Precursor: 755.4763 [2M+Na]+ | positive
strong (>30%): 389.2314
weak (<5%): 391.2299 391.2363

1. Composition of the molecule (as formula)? C22H30N4O
2. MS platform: Bruker timsTOF Pro 2
3. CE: stepped 20/40/60 eV
4. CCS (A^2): 288.5
